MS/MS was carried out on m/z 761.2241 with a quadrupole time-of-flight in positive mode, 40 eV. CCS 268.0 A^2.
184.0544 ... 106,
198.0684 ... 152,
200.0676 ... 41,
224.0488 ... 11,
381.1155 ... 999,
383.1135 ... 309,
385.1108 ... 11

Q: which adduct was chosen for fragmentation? [2M+H]+
Candidate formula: C17H21ClN4O2S
Major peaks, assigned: 198.0684 C10H13ClNO+, 184.0544 C7H10N3OS+
Resolved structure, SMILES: CCCCc1nnc(NC(=O)N2CCOC(c3ccccc3Cl)C2)s1
